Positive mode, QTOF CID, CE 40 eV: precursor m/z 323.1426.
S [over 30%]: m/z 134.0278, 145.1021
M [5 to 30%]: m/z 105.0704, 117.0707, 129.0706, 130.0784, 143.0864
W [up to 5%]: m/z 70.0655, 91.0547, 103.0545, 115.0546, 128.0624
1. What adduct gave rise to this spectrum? [M+H]+
2. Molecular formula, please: C16H22N2O3S
3. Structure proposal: N1(C(=O)CN2CCCS2(=O)=O)CCCC1c1cccc(C)c1
4. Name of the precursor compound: 2-{2-[2-(3-methylphenyl)pyrrolidin-1-yl]-2-oxoethyl}-1lambda6,2-thiazolidine-1,1-dione
